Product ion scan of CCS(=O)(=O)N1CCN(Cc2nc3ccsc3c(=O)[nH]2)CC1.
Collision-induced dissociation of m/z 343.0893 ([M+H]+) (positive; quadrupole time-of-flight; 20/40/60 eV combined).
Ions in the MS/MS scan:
- big peaks (30-100%): 191.086, 343.090
- mid-size peaks (5-30%): 97.077, 166.020
- small peaks (0-5%): 83.061, 126.001, 165.012, 208.054
CCS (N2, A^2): 172.3
